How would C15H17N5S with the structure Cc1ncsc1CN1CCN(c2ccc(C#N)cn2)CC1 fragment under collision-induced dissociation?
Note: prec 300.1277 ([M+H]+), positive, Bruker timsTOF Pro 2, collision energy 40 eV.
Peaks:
mz	I(rel) (%)
201.1139	3
172.0880	19
146.0719	9
112.0220	100
100.0221	3
85.0111	12
